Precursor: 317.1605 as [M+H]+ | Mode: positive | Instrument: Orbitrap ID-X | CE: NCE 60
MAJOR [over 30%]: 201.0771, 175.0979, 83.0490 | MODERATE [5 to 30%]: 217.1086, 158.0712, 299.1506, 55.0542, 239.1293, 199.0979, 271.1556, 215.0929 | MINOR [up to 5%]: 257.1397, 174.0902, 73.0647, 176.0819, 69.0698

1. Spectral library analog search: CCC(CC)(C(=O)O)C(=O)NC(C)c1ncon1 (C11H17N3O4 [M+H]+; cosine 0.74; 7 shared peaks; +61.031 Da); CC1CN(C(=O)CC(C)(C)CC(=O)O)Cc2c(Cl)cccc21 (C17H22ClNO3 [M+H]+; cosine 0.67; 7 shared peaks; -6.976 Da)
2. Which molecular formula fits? C16H20N4O3
3. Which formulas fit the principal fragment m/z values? 299.1506 C16H19N4O2+; 239.1293 C14H15N4+; 217.1086 C11H13N4O+; 201.0771 C10H9N4O+; 175.0979 C9H11N4+; 158.0712 C9H8N3+; 83.0490 C5H7O+; 55.0542 C4H7+
4. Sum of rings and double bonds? 9
5. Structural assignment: Cn1cnnc1-c1cccc(NC(=O)CC(C)(C)CC(=O)O)c1
